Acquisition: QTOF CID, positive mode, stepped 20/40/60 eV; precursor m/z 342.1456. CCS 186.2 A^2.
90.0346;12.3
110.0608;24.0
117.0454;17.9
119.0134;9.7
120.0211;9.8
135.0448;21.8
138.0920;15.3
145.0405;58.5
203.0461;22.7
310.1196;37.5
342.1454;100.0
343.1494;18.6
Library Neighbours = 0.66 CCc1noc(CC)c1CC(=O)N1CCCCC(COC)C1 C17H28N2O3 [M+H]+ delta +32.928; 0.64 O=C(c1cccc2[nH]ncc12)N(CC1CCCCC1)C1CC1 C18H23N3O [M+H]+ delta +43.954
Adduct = [M+H]+
Formula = C18H19N3O4
Precursor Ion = C18H20N3O4+
Fragments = 310.1196 C17H16N3O3+, 203.0461 C10H7N2O3+, 145.0405 C8H5N2O+, 138.0920 C8H12NO+, 135.0448 C8H7O2+, 117.0454 C7H5N2+, 110.0608 C6H8NO+, 90.0346 C6H4N+
Rdbe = 11
Groups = ester; methoxy; benzene ring
Smiles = CCc1noc(CC)c1Cc1nc(-c2cccc(C(=O)OC)c2)no1
